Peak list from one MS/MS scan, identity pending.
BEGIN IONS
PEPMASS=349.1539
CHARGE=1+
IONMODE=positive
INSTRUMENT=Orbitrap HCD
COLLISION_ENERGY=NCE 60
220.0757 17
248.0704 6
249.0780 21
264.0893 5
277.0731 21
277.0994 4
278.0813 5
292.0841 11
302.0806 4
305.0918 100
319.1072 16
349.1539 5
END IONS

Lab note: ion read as [M+H]+, so M = 349.1539 - 1.0073 = 348.1466 Da.
Tolerance 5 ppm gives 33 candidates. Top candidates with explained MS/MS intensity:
C13H24N4O5S -0.3 ppm, 88%
C11H18F2N8O3 -1.1 ppm, 84%
C13H21F5N2O3 -1.8 ppm, 96%
C21H20N2O3 -2.2 ppm, 96%
C13H22ClFN6O2 -3.0 ppm, 84%
Candidate C21H20N2O3 preferred (-2.2 ppm, RDBE 13); candidates such as C13H21F5N2O3 achieve the same coverage only with more heteroatom kinds.
Given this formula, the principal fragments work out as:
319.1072 C19H15N2O3+, loss of C2H6
305.0918 C18H13N2O3+, loss of C3H8
292.0841 C17H12N2O3+, loss of C4H9
277.0731 C17H11NO3+, loss of C4H10N
249.0780 C16H11NO2+, loss of C5H10NO
248.0704 C16H10NO2+, loss of C5H11NO
220.0757 C15H10NO+, loss of C6H11NO2
Possible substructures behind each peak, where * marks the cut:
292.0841 *N(*)c1cc2oc(=O)c(-c3nc4ccccc4o3)cc2cc1C
277.0731 *c1cc2oc(=O)c(-c3nc4ccccc4o3)cc2cc1C
Conclusion: EMI56, C21H20N2O3, CCN(CC)c1cc2oc(=O)c(-c3nc4ccccc4o3)cc2cc1C.
